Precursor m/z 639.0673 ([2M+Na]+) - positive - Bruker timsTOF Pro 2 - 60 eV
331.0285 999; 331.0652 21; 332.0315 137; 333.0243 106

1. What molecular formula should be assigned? C14H13ClN2O2S
2. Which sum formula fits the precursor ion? C28H26Cl2N4NaO4S2+
